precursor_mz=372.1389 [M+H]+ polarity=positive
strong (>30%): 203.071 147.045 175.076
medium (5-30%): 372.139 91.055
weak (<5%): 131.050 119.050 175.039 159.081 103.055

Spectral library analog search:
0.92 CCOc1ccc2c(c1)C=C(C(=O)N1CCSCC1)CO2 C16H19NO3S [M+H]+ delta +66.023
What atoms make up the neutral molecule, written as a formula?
C19H21N3O3S
Formula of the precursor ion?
C19H22N3O3S+
For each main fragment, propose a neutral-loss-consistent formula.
203.071 C12H11O3+, 175.076 C11H11O2+, 147.045 C9H7O2+, 131.050 C9H7O+, 91.055 C7H7+
Are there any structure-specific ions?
91.055 = benzyl/tropylium
Please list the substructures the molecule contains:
amide, benzene ring, piperazine, thiazole
SMILES:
C1Oc2ccc(OCC)cc2C=C1C(=O)N1CCN(c2nccs2)CC1
Q: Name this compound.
1-(6-ethoxy-2H-chromene-3-carbonyl)-4-(1,3-thiazol-2-yl)piperazine
Instrument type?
Bruker timsTOF Pro 2
CE:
20/40/60 eV combined
